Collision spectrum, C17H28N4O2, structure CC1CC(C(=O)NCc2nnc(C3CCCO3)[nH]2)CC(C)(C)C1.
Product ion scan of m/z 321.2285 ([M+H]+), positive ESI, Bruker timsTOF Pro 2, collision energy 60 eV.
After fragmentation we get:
mz|Height|ion
69.0706|0.69|C5H9+
71.0500|0.16|C4H7O+
77.0394|0.12|C6H5+
78.0346|0.13|C5H4N+
83.0499|0.11|C5H7O+
83.0861|0.50|C6H11+
96.0449|1.00|C5H6NO+
108.0561|0.21|C5H6N3+
122.0717|0.75|C6H8N3+
133.0639|0.15|C9H9O+
134.0717|0.85|C7H8N3+
152.0824|0.29|C7H10N3O+
